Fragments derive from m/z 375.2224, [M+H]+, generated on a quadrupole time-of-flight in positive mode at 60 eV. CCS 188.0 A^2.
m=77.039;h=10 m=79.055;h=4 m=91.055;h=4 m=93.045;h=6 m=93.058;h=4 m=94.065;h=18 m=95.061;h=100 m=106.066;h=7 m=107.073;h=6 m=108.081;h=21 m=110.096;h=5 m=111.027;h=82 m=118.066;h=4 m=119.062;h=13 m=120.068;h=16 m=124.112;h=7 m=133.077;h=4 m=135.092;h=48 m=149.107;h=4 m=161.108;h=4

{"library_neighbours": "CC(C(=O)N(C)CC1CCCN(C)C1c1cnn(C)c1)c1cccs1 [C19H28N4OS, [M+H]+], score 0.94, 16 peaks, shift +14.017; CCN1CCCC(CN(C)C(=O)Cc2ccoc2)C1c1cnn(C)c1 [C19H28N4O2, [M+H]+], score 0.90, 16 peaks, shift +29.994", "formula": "C20H30N4OS", "fragments": "135.092 C8H11N2+, 120.068 C7H8N2+, 119.062 C7H7N2+, 111.027 C6H7S+, 108.081 C7H10N+, 106.066 C7H8N+, 95.061 C5H7N2+, 94.065 C6H8N+", "smiles": "C(C1CCCN(CC)C1c1cnn(C)c1)N(C)C(=O)C(C)c1cccs1"}
